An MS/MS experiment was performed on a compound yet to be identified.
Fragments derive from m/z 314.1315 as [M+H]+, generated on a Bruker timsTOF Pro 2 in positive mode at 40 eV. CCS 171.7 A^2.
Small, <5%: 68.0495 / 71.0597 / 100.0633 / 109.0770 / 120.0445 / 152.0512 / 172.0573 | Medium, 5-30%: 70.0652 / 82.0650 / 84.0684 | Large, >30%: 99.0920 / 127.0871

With [M+H]+ as the ion type, we get M = 314.1315 - 1.0073 = 313.1242.
Of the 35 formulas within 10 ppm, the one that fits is C14H17F2N3O3 (+1.4 ppm, RDBE 7).
Top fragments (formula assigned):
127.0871 C6H11N2O+, loss of C8H7F2NO2
100.0633 C4H8N2O+, loss of C10H10F2NO2
99.0920 C5H11N2+, loss of C9H7F2NO3
84.0684 C4H8N2+, loss of C10H10F2NO3
82.0650 C5H8N+, loss of C9H10F2N2O3
70.0652 C4H8N+, loss of C10H10F2N2O3
Pretty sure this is N-[4-(difluoromethoxy)phenyl]-2-(3-oxopiperazin-1-yl)propanamide, C14H17F2N3O3, SMILES CC(C(=O)Nc1ccc(OC(F)F)cc1)N1CCNC(=O)C1.
The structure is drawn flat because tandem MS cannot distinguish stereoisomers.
